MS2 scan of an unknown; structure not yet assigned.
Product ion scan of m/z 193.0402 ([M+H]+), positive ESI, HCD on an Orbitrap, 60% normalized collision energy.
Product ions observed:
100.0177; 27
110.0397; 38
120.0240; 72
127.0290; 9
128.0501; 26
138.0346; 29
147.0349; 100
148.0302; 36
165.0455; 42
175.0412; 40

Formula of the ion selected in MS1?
C9H6FN2O2+
Identify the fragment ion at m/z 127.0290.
C8H3N2+
Which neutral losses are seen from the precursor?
CO (carbon monoxide) to 165.0455, CH2O2 (formic acid (or H2O + CO)) to 147.0349
Based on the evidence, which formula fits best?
C9H5FN2O2
Annotation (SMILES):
O=C(O)c1cc(F)cc2nccnc12
Name:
7-fluoroquinoxaline-5-carboxylic acid
